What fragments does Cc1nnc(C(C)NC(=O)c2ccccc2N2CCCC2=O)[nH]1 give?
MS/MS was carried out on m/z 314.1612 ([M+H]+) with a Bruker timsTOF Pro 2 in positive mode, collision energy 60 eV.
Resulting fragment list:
(77.0388 11)(C6H5+)  (79.0544 3)(C6H7+)  (91.0550 4)  (104.0503 6)(C7H6N+)  (105.0706 10)  (106.0659 5)(C7H8N+)  (115.0550 29)(C9H7+)  (117.0582 56)(C8H7N+)  (130.0662 27)(C9H8N+)  (132.0449 15)(C8H6NO+)  (132.0817 100)(C9H10N+)  (140.0517 2)(C10H6N+)  (142.0653 12)(C10H8N+)  (158.0604 5)(C10H8NO+)  (159.0679 3)  (160.0764 70)(C10H10NO+)  (170.0611 4)(C11H8NO+)  (187.0869 4)(C11H11N2O+)  (188.0713 16)(C11H10NO2+)
